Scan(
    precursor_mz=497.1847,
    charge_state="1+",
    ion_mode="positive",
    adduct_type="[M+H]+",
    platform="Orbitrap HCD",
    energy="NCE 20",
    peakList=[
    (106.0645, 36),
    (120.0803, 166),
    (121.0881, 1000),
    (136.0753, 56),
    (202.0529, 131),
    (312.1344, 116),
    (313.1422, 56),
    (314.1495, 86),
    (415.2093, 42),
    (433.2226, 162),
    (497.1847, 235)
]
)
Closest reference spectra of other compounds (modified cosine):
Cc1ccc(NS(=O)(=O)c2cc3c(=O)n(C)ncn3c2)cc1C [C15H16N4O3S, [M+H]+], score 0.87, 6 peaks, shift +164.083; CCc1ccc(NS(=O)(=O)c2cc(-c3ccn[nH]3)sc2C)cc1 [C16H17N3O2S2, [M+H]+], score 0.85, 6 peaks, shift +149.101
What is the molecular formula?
C25H28N4O5S
Give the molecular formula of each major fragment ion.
314.1495 C17H20N3O3+, 312.1344 C17H18N3O3+, 121.0881 C8H11N+, 120.0803 C8H10N+, 106.0645 C7H8N+
Molecular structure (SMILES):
c1(S(=O)(=O)Nc2ccc(CC)cc2)cc(-c2c(CCC)nn3c2NC(=O)CCC3=O)ccc1OC
